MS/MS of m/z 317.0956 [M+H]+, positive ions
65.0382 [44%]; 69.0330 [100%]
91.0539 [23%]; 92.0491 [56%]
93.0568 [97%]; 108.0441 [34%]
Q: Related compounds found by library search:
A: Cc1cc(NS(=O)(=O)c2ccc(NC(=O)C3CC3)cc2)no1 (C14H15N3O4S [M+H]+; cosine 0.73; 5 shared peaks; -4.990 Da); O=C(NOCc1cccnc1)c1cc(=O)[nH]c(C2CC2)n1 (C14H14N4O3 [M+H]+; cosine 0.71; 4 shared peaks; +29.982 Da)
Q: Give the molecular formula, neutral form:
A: C16H16N2O3S
Q: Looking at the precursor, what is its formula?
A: C16H17N2O3S+
Q: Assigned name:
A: N-[4-(anilinosulfonyl)phenyl]cyclopropanecarboxamide
Q: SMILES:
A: O=C(Nc1ccc(S(=O)(=O)Nc2ccccc2)cc1)C1CC1
Q: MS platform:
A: Orbitrap ID-X
Q: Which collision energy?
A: NCE 60
